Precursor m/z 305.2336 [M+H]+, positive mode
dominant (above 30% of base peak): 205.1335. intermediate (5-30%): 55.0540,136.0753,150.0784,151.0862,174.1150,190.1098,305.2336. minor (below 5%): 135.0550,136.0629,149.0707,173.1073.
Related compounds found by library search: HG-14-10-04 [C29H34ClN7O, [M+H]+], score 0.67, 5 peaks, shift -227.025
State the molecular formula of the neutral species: C17H28N4O
Peak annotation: 205.1335 C12H17N2O+, 190.1098 C11H14N2O+, 151.0862 C8H11N2O+, 150.0784 C8H10N2O+, 55.0540 C4H7+
What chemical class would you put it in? Phenylpiperidines
Identify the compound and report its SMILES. COc1cc(N2CCC(N3CCN(C)CC3)CC2)ccc1N
MS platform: Orbitrap ID-X
CE: NCE 20/30/60 merged
